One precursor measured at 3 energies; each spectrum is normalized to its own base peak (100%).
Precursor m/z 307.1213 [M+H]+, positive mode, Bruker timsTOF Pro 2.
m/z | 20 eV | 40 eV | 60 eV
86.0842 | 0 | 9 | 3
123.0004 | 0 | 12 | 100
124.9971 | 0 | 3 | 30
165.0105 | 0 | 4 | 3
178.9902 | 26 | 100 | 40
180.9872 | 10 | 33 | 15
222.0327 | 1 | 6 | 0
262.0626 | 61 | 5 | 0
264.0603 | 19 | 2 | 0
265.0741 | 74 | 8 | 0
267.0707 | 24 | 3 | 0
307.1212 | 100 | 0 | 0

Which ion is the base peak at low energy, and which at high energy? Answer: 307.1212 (C16H20ClN2O2+) and 123.0004 (C7H4Cl+), respectively.
Fragments: 265.0741 C13H14ClN2O2+, 262.0626 C14H13ClNO2+, 178.9902 C9H4ClO2+, 123.0004 C7H4Cl+
Formula: C16H19ClN2O2
Smiles: CC1CN(C(=O)c2cc3cc(Cl)ccc3o2)CC1N(C)C
Name: 1-(5-chloro-1-benzofuran-2-carbonyl)-N,N,4-trimethylpyrrolidin-3-amine
